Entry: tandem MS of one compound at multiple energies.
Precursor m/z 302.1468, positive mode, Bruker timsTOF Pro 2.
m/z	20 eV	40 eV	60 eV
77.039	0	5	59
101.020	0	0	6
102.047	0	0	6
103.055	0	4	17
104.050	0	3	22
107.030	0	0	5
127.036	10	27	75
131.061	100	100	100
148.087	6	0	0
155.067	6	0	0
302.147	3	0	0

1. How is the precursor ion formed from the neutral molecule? [M+H]+
2. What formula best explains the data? C17H17F2N3
3. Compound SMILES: CCC(NCc1ccc2cn[nH]c2c1)c1cc(F)ccc1F
